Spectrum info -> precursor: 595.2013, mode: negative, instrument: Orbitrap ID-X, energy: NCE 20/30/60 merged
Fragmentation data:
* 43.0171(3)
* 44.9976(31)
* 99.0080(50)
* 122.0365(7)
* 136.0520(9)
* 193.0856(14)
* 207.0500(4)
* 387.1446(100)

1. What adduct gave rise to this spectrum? [M+HCOO]-
2. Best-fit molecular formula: C27H34O12
3. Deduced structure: COc1ccc(CC2COC(=O)C2(O)Cc2ccc(OC3OC(CO)C(O)C(O)C3O)c(OC)c2)cc1OC
4. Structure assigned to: Tracheloside
5. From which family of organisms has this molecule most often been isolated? Asteraceae
